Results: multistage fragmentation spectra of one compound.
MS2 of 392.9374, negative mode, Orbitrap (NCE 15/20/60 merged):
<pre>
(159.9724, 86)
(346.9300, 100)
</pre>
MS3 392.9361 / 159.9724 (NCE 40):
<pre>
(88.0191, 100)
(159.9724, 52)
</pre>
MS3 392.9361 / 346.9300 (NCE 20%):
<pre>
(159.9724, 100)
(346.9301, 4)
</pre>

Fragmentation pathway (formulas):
C14H9Cl4N2O3-, minus C8H5Cl2NO3 gives C6H4Cl2N-
C14H9Cl4N2O3-, minus CH2O2 gives C13H7Cl4N2O-
{"adduct": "[M+HCOO]-", "formula": "C13H8Cl4N2O", "smiles": "O=C(Nc1cc(Cl)cc(Cl)c1)Nc1cc(Cl)cc(Cl)c1", "name": "1,3-bis(3,5-dichlorophenyl)urea"}
